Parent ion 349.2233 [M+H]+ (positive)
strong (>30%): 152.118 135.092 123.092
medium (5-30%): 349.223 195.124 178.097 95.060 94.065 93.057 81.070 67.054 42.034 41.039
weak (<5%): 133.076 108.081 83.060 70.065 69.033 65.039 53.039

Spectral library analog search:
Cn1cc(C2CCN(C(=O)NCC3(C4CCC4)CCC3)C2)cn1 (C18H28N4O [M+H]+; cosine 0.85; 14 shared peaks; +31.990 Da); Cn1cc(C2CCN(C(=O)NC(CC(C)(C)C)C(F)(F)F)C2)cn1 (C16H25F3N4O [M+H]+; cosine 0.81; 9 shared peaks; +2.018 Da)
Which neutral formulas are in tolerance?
C16H30F2N4S (+0.3 ppm), C18H28N4O3 (-0.3 ppm), C18H36O2S2 (+1.0 ppm), C11H25FN10O2 (+4.1 ppm), C18H31ClF2N2 (+4.7 ppm); 11 CHNOPSFCl formulas within 5 ppm
What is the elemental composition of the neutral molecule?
C18H28N4O3
Determine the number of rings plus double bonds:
7
Top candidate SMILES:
CCOC(=O)C1CCC(NC(=O)N2CCC(c3cnn(C)c3)C2)CC1
Instrument:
Orbitrap ID-X, MSn scans merged into one pseudo-MS2
Energy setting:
merged NCE 20/30/40/60
